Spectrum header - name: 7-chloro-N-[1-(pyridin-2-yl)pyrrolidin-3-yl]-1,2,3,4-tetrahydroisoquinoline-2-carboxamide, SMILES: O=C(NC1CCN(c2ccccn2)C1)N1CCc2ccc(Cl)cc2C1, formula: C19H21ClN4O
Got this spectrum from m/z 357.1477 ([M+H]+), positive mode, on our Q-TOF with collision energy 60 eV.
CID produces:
m/z	Intensity (%)
78.034	40
107.061	20
115.055	22
116.062	25
119.062	28
130.065	19
131.063	30
132.068	66
140.050	25
141.058	34
145.077	40
147.092	100
159.069	31
176.027	79
190.098	38
194.037	11
Ion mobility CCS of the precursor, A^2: 185.1
